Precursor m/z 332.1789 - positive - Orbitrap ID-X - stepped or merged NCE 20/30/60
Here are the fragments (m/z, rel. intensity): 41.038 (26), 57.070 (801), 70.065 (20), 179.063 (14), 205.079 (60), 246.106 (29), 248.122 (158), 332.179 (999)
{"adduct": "[M+H]+", "formula": "C18H25N3OS", "smiles": "Cc1ccc(C)c2sc(N3CCN(C(=O)C(C)(C)C)CC3)nc12"}
